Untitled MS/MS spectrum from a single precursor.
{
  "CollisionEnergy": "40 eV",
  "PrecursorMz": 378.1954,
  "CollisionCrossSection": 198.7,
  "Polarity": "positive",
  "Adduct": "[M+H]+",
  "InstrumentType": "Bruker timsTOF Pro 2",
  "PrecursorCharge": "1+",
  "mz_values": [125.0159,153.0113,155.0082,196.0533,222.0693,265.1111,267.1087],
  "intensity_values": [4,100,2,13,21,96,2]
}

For [M+H]+ the neutral molecule weighs 378.1954 - 1.0073 = 377.1881.
Accurate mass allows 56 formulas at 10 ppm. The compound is C20H28ClN3O2 (+3.0 ppm, 8 rings plus double bonds).
So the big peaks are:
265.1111 C14H18ClN2O+, loss of C6H11NO
222.0693 C12H13ClNO+, loss of C8H16N2O
196.0533 C10H11ClNO+, loss of C10H18N2O
153.0113 C8H6ClO+, loss of C12H23N3O
125.0159 C7H6Cl+, loss of C13H23N3O2; chlorobenzyl
Annotation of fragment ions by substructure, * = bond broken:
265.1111 *C(C)N1CCN(C(=O)c2ccc(C)c(Cl)c2)CC1
222.0693 *CCN(CC*)C(=O)c1ccc(C)c(Cl)c1
153.0113 *C(=O)c1ccc(C)c(Cl)c1
125.0159 *c1ccc(C)c(Cl)c1
Solution: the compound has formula C20H28ClN3O2 and SMILES Cc1ccc(C(=O)N2CCN(C(C)C(=O)N3CCCCC3)CC2)cc1Cl.
